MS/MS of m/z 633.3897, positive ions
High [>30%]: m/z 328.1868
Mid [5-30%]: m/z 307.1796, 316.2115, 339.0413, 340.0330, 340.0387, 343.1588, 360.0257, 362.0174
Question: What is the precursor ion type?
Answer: [2M+Na]+
Question: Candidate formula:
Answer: C18H27NO3
Question: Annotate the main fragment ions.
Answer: 328.1868 C18H27NNaO3+
Question: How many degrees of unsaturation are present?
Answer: 6
Question: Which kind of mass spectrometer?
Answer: Bruker timsTOF Pro 2
Question: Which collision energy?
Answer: 20 eV
Question: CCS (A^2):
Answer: 242.6
